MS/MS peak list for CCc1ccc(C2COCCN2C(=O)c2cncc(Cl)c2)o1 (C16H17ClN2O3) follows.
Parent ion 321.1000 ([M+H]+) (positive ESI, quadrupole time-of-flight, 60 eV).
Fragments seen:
76.019 (10, C5H2N+), 111.995 (100, C5H3ClN+), 113.003 (22), 114.011 (10, C5H5ClN+), 127.019 (22), 139.990 (20, C6H3ClNO+), 164.027 (23), 192.022 (12, C10H7ClNO+)
Ion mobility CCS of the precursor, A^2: 175.8
